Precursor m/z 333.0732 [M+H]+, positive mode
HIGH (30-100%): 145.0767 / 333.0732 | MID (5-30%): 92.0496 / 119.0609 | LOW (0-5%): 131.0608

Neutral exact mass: 332.0653. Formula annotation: C16H16N2O2S2. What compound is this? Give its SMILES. Cc1cccn2cc(CSc3ccccc3S(C)(=O)=O)nc12. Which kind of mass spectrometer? Bruker timsTOF Pro 2. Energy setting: 20/40/60 eV combined. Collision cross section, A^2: 169.1.
